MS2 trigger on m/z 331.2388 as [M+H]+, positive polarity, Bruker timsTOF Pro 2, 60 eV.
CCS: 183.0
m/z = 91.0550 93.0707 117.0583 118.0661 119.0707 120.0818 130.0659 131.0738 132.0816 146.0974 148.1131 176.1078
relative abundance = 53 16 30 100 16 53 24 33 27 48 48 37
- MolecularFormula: C20H30N2O2
- What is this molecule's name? 3-cyclohexyl-N-{[2-(morpholin-4-yl)phenyl]methyl}propanamide
- Best-matching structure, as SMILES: C(CC1CCCCC1)C(=O)NCc1ccccc1N1CCOCC1
